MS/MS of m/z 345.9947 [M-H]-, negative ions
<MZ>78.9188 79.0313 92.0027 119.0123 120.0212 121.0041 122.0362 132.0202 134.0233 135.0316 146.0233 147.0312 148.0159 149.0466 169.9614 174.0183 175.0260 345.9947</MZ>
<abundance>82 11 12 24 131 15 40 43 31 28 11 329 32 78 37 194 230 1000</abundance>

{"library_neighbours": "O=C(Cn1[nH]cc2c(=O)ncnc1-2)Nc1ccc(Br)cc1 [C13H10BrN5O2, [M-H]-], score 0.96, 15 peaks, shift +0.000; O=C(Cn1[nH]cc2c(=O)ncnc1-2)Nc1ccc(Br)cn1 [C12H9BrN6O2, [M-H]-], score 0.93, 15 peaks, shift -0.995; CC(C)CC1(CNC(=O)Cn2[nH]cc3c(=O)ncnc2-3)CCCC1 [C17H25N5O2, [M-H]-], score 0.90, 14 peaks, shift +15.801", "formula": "C13H10BrN5O2", "fragments": "175.0260 C7H3N4O2-; 174.0183 C7H2N4O2-; 147.0312 C6H3N4O-; 120.0212 C5H2N3O-; 78.9188 Br-", "rdbe": "11", "groups": "amide; benzene ring; pyrazole; pyrimidine; aryl bromide", "smiles": "O=C(Cn1[nH]cc2c(=O)ncnc1-2)Nc1cccc(Br)c1", "instrument": "Bruker timsTOF Pro 2", "collision_energy": "stepped 20/40/60 eV", "ccs": "171.2"}
